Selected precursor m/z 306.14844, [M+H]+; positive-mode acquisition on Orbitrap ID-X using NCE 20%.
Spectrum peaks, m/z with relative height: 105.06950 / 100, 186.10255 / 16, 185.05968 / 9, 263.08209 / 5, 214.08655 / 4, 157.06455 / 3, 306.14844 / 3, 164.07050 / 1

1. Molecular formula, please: C20H19NO2
2. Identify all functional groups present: amide, benzene ring
3. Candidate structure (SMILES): Cc1ccc(CNC(=O)COc2cccc3ccccc23)cc1
